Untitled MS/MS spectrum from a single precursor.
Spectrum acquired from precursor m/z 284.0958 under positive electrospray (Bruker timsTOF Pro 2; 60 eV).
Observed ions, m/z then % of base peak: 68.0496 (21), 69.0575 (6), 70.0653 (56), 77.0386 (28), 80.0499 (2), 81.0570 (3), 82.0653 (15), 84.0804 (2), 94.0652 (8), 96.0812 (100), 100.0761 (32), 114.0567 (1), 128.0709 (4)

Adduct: [M+H]+
Neutral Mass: 283.0878
Precursor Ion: C13H18NO4S+
Fragments: 100.0761 C5H10NO+, 96.0812 C6H10N+, 70.0653 C4H8N+
Diagnostic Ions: 77.0386 = phenyl, 70.0653 = pyrrolinium (proline/pyrrolidine immonium)
Formula: C13H17NO4S
Rdbe: 6
Groups: carboxylic acid; sulfone; tertiary amine; benzene ring; pyrrolidine
Smiles: O=C(O)C1CCCN1CCS(=O)(=O)c1ccccc1
